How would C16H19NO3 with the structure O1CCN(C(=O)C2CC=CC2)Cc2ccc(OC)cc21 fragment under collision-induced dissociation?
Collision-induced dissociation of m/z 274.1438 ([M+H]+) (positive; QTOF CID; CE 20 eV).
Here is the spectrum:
[67.055, 0.06]|[95.050, 0.06]|[137.061, 0.14]|[138.092, 1.00]|[163.076, 0.13]
[180.103, 0.74]|[206.082, 0.04]|[274.144, 0.44]
Ion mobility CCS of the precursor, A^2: 160.9
